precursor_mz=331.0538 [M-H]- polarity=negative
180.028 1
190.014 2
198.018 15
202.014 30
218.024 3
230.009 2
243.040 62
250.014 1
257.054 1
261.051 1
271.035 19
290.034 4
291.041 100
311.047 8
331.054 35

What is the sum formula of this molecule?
C14H12F4N2OS
Structure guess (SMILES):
Cc1nc(CC(=O)NC(c2ccc(F)cc2)C(F)(F)F)cs1
Which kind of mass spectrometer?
Bruker timsTOF Pro 2
Which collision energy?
20 eV
Collision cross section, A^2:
171.7
